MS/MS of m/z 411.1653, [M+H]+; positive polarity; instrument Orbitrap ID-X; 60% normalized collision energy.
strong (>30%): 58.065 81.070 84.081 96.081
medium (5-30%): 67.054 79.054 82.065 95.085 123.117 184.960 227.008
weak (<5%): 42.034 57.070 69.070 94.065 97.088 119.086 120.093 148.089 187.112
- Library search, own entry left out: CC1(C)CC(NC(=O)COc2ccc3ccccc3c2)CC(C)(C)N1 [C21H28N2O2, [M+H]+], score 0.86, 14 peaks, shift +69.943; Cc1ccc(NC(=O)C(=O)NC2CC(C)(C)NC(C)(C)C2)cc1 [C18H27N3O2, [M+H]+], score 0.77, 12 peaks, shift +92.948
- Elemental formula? C20H31BrN2O2
- Structure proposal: CC(C)c1ccc(OCC(=O)NC2CC(C)(C)NC(C)(C)C2)c(Br)c1
